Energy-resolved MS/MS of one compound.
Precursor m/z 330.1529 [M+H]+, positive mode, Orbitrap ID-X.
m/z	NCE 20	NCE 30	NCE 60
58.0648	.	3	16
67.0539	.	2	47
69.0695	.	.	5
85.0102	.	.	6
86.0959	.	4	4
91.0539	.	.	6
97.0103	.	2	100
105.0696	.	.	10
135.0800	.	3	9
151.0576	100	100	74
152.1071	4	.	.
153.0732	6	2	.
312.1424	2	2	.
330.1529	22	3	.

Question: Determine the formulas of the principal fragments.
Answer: 97.0103 C5H5S+; 67.0539 C5H7+; 58.0648 C3H8N+
Question: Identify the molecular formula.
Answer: C19H23NO2S
Question: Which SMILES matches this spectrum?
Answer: Cc1ccc(-c2ccc(S(=O)(=O)N3CCCCCC3)cc2)cc1
